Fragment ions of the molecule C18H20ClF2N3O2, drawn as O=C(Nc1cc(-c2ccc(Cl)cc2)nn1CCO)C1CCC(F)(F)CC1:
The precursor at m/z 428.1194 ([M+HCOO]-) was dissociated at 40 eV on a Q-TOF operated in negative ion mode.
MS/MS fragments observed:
218.049 | 999 C11H9ClN3-
344.098 | 705 C18H16ClFN3O-
364.104 | 703 C18H17ClF2N3O-
143.051 | 631
163.057 | 553
382.113 | 524 C18H19ClF2N3O2-
362.107 | 306 C18H18ClFN3O2-
236.058 | 275 C11H11ClN3O-
CCS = 201.9
